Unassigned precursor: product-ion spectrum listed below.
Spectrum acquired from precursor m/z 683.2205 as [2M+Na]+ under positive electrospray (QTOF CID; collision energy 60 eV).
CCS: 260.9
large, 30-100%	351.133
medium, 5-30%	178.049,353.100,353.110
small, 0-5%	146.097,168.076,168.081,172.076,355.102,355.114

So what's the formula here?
C15H20ClFN2O3
SMILES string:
CC(C)COc1ncc(C(=O)N2CC(F)CC2CO)cc1Cl
